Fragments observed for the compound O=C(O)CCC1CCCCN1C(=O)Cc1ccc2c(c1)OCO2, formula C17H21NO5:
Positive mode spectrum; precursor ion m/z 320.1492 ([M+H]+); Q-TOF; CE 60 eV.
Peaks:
135.0450	100
140.1078	69
77.0397	21
105.0343	14
79.0557	10
138.0922	6
122.0969	6
84.0454	6
81.0713	4
95.0861	2
Ion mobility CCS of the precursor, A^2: 173.4
